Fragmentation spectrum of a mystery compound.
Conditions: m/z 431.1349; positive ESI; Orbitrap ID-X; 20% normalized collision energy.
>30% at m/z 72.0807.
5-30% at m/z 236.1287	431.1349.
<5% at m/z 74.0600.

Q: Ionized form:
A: [M+H]+
Q: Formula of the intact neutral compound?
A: C20H22ClF3N2O3
Q: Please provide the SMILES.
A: c1(OCCN(C)C)cccc(OCC)c1C(=O)Nc1ccc(Cl)c(C(F)(F)F)c1
